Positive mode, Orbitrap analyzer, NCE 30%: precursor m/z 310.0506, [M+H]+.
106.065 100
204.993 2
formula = C14H13Cl2N3O
smiles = O=C(NCCc1ccncc1)Nc1ccc(Cl)c(Cl)c1
